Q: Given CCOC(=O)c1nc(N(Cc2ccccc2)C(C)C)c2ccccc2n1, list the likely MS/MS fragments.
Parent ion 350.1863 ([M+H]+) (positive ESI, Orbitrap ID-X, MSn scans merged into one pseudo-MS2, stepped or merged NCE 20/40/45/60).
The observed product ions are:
strong (>30%): 65.0385 91.0540 [C7H7+] 208.0869 [C13H10N3+] 350.1862 [C21H24N3O2+]
medium (5-30%): 51.0229 [C4H3+] 63.0229 206.0713 [C13H8N3+] 207.0791 [C13H9N3+] 234.1026 [C15H12N3+] 236.1183 [C15H14N3+] 252.1131 [C15H14N3O+] 308.1397 [C18H18N3O2+]
weak (<5%): 41.0386 [C3H5+] 219.0918 [C15H11N2+] 276.1499 [C18H18N3+] 278.1655 [C18H20N3+]
